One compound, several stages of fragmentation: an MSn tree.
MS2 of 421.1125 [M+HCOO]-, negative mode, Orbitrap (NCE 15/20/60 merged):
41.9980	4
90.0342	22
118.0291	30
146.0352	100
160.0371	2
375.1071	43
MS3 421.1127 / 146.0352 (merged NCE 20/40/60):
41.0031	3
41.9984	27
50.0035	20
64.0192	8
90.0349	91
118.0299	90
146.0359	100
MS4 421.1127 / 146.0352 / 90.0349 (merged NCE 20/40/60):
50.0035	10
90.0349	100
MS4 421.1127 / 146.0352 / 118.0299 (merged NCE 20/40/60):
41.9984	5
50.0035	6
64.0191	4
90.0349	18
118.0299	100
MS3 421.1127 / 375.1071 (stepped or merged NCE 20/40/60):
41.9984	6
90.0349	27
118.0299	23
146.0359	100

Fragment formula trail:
C19H16F3N4O4-, minus C12H12F3NO3 gives C7H4N3O-, minus CN2O gives C6H4N-
C19H16F3N4O4-, minus C12H12F3NO3 gives C7H4N3O-, minus N2 gives C7H4NO-
C19H16F3N4O4-, minus CH2O2 gives C18H14F3N4O2-
{"formula": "C18H15F3N4O2", "smiles": "O=C(CCCn1nnc2ccccc2c1=O)Nc1ccc(C(F)(F)F)cc1"}
